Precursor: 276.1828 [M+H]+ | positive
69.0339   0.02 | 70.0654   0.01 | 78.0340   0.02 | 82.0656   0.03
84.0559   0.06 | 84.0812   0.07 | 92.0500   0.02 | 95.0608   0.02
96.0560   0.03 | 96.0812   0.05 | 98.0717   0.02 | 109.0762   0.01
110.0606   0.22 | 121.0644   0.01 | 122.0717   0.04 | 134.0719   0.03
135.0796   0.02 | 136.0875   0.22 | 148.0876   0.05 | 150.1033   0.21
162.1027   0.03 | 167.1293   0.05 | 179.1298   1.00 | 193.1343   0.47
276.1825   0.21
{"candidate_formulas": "C11H22FN5O2 (-0.8 ppm), C14H21N5O (+3.3 ppm), C13H26ClN3O (-3.3 ppm); 8 CHNOPSFCl formulas within 10 ppm", "formula": "C14H21N5O", "smiles": "Cc1nc(C2CCCCN2Cc2nc(C)c(C)o2)n[nH]1", "instrument": "Bruker timsTOF Pro 2", "collision_energy": "stepped 20/40/60 eV", "ccs": "166.0"}
